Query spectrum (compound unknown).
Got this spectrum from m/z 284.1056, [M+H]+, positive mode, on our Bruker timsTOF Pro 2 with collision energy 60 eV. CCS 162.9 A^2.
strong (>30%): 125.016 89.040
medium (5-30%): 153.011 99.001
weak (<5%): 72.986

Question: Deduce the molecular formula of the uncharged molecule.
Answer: C14H18ClNO3
Question: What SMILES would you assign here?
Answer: Cc1cccc(C(=O)NC(CC(C)C)C(=O)O)c1Cl
